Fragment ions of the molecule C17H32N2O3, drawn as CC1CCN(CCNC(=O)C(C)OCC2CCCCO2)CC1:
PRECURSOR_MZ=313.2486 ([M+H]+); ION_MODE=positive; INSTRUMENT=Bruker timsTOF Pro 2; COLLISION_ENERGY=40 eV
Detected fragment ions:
over 30% | 81.070 99.081 143.107 214.145
5 to 30% | 79.054 98.061 100.112 116.071 126.128 313.249
up to 5% | 72.044 97.065
Ion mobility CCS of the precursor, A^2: 180.2
